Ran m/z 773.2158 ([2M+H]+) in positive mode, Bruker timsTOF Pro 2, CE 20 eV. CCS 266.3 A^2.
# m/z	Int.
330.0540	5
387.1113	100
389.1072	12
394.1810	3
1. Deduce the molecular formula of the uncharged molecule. C20H19ClN2O4
2. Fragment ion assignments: 387.1113 C20H20ClN2O4+
